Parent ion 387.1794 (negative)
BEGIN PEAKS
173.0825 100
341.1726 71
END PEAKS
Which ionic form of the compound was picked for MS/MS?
[M+HCOO]-
Formula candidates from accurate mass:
C14H31FN2O2S2 (+0.3 ppm), C14H31O7P (+1.3 ppm), C16H26F4O3 (-1.8 ppm), C17H22N6O2 (+2.3 ppm), C14H26ClF3N4 (+4.1 ppm); 22 CHNOPSFCl formulas within 5 ppm
Empirical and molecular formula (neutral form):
C17H22N6O2
Composition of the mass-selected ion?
C18H23N6O4-
Detected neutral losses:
CH2O2 (formic acid from the adduct) to 341.1726
Tentative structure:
Cc1nc(-c2cccc(NC(=O)NC(C)CN3CCCC3=O)c2)n[nH]1
MS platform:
Orbitrap ID-X
Energy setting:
20% (normalized)
